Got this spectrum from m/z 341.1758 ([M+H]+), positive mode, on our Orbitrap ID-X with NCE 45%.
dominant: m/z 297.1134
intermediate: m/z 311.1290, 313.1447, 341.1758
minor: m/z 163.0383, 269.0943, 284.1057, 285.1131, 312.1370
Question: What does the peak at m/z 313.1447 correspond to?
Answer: C20H17N4+
Question: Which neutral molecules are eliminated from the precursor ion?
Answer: C2H4 (ethylene) to 313.1447
Question: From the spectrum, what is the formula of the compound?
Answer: C22H20N4
Question: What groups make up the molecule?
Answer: aniline nitrogen; nitrile; benzene ring; pyridine; imidazole
Question: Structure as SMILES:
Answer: CCN(CC)c1cc(-c2ccccc2)c(C#N)c2nc3ccccc3n12
